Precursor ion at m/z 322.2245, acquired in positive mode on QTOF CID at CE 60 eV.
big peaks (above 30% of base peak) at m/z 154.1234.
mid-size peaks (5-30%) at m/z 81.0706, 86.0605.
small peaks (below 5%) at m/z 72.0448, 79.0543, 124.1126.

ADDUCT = [M+H]+
NEUTRAL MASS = 321.2165
PRECURSOR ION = C16H28N5O2+
FRAGMENTS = 154.1234 C9H16NO+, 86.0605 C4H8NO+, 81.0706 C6H9+, 72.0448 C3H6NO+
FORMULA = C16H27N5O2
RDBE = 6
GROUPS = tertiary amine; morpholine
SMILES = C1CCC2C(C1)OCCN2Cc1nnnn1CC1CCOCC1
